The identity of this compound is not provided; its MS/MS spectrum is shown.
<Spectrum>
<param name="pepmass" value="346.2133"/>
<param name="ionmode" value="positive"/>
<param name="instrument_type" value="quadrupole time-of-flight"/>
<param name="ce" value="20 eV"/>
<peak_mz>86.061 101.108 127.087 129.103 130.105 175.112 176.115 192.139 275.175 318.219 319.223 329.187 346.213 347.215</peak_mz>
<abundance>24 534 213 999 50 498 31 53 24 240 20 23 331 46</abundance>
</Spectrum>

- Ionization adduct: [M+H]+
- what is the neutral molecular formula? C19H27N3O3
- Compound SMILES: COc1ccc2c(c1)CCCC2CNC(=O)N1CCCNC(=O)C1C
